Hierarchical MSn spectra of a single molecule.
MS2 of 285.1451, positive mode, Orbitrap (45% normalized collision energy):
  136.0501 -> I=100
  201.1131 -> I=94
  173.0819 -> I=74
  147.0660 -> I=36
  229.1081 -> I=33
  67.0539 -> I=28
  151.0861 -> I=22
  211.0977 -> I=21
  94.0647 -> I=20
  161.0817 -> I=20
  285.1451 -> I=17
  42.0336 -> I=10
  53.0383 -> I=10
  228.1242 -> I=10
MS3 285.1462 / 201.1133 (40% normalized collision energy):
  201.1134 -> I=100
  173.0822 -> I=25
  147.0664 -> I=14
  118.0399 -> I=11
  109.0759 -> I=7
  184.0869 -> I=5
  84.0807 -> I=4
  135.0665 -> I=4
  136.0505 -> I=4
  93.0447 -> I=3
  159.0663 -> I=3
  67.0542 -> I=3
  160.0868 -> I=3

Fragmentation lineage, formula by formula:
C14H17N6O+, minus C3H4N2O gives C11H13N4+
ADDUCT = [M+H]+
FORMULA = C14H16N6O
SMILES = Cc1noc(C2CCCN(c3ncnc4[nH]ccc34)C2)n1
